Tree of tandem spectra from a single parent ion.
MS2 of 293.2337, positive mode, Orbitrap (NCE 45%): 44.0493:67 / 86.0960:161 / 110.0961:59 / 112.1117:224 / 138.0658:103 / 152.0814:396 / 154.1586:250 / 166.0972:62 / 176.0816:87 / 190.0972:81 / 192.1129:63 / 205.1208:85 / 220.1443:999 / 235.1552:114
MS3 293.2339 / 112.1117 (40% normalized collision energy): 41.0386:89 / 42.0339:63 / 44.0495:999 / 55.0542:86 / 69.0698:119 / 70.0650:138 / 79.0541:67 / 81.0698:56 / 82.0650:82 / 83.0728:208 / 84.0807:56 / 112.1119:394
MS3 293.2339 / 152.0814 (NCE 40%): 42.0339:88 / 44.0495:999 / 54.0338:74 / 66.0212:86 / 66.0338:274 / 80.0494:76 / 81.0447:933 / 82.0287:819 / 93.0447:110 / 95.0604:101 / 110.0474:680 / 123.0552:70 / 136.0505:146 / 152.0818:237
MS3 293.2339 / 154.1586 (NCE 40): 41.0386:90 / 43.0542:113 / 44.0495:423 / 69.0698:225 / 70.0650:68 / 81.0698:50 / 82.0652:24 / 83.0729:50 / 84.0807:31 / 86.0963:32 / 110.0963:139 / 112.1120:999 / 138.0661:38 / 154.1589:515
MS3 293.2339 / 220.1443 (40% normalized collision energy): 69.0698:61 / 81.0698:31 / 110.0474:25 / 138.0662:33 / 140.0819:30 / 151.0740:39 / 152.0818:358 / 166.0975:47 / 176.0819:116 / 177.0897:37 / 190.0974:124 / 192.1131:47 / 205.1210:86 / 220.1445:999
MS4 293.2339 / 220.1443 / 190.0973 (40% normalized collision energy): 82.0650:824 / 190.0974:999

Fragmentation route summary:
C16H29N4O+, minus C9H15N3O gives C7H14N+
C16H29N4O+, minus C9H19N gives C7H10N3O+
C16H29N4O+, minus C6H9N3O gives C10H20N+
C16H29N4O+, minus C4H11N gives C12H18N3O+, minus C2H6 gives C10H12N3O+
ADDUCT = [M+H]+
FORMULA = C16H28N4O
SMILES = COc1c(C)ncnc1N1CCC(CN(C)C(C)C)CC1
